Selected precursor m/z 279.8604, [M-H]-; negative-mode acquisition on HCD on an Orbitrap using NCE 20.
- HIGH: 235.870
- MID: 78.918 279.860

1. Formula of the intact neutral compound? C6H5Br2NO2
2. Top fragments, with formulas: 235.870 C5H4Br2N-; 78.918 Br-
3. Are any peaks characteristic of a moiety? 78.918 = bromide
4. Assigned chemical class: Organoheterocyclic compounds / Pyrroles
5. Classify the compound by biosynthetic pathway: Alkaloids; Histidine alkaloids; Imidazole alkaloids
6. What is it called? 4,5-dibromo-1-methyl-1H-pyrrole-2-carboxylic acid
7. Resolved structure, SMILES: Cn1c(C(=O)O)cc(Br)c1Br
8. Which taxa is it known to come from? Agelas linnaei
